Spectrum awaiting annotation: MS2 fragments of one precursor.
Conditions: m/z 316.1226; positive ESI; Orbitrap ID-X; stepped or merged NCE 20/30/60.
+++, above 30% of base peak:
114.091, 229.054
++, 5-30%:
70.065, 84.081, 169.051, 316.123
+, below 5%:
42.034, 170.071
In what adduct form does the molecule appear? [M+H]+
Mass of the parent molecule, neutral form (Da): 315.1154
Peak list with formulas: 229.054 C11H9N4S+; 169.051 C9H5N4+; 114.091 C6H12NO+; 84.081 C5H10N+; 70.065 C4H8N+
Write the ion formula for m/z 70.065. C4H8N+
Which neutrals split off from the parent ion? C4H9NO (morpholine) to 229.054
Molecular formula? C15H17N5OS
Predicted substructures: tertiary amine, thioether, benzene ring, indole, morpholine
Can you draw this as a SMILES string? c1ccc2c(c1)[nH]c1nc(SCCN3CCOCC3)nnc12
Chemical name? 3-[(2-morpholin-4-ylethyl)thio]-5H-[1,2,4]triazino[5,6-b]indole
